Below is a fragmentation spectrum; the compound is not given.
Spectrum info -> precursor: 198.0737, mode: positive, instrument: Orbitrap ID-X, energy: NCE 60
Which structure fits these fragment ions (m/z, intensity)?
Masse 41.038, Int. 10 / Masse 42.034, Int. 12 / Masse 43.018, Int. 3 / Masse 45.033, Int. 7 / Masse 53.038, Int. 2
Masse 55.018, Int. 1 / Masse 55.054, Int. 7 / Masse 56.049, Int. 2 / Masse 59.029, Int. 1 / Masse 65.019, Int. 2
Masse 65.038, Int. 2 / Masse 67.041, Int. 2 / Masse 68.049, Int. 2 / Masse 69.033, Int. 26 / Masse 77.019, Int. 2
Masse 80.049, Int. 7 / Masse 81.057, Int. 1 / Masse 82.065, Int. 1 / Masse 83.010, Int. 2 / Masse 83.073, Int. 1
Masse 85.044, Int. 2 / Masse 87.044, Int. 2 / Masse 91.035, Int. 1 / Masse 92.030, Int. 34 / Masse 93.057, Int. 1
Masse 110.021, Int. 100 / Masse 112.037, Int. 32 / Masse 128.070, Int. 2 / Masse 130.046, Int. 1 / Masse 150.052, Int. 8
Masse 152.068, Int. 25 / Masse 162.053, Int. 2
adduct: [M+H]+
neutral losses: CH2O2 (formic acid (or H2O + CO)) to 152.068, C4H8O2 (C4H8O2) to 110.021
formula: C7H10F3NO2
smiles: O=C(O)C1CCN(CC(F)(F)F)C1
name: 1-(2,2,2-trifluoroethyl)pyrrolidine-3-carboxylic acid
